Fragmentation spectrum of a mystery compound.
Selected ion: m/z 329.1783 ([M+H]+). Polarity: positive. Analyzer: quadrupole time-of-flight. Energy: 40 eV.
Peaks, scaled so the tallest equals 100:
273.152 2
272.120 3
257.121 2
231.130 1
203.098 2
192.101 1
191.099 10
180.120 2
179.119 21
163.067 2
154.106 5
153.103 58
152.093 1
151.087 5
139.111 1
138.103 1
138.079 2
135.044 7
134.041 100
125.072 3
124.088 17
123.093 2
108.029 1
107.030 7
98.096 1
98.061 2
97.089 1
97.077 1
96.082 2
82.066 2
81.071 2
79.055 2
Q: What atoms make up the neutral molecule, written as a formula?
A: C18H21FN4O
Q: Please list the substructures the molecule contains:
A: tertiary amine; nitrile; benzene ring; piperidine; aryl fluoride
Q: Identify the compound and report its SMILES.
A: CCc1nnc(C2CCCN(Cc3ccc(C#N)c(F)c3)C2C)o1
